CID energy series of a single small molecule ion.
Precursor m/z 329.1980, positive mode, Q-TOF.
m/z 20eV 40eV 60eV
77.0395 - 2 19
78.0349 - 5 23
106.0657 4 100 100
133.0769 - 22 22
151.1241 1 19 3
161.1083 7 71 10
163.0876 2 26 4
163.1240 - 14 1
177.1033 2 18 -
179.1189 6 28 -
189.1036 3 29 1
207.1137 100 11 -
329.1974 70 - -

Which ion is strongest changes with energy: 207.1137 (C11H15N2O2+) at the low end, 106.0657 (C7H8N+) at the high end.
{"adduct": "[M+H]+", "fragments": "207.1137 C11H15N2O2+, 189.1036 C11H13N2O+, 179.1189 C10H15N2O+, 177.1033 C10H13N2O+, 163.1240 C10H15N2+, 163.0876 C9H11N2O+, 161.1083 C10H13N2+, 151.1241 C9H15N2+", "formula": "C18H24N4O2", "smiles": "CCn1cc(C(=O)NC(C)c2cccnc2)c(C2CCOCC2)n1"}
